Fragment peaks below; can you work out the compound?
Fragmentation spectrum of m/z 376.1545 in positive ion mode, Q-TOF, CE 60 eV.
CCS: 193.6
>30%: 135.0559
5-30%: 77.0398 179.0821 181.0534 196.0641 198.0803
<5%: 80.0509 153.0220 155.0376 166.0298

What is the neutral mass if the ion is [M+H]+? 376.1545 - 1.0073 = 375.1472 Da.
Of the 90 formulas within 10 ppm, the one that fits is C18H22ClN5O2 (+2.7 ppm, RDBE 10).
Main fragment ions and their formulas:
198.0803 C9H13ClN3+, loss of C9H10N2O2
196.0641 C9H11ClN3+, loss of C9H12N2O2
181.0534 C9H10ClN2+, loss of C9H13N3O2
179.0821 C9H11N2O2+, loss of C9H12ClN3
153.0220 C7H6ClN2+, loss of C11H17N3O2
135.0559 C7H7N2O+, loss of C11H16ClN3O
80.0509 C5H6N+, loss of C13H17ClN4O2
Candidate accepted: CC1Cc2c(C(=O)N3CCC(c4ncc(Cl)cn4)CC3)n[nH]c2C(C)O1, C18H22ClN5O2.
A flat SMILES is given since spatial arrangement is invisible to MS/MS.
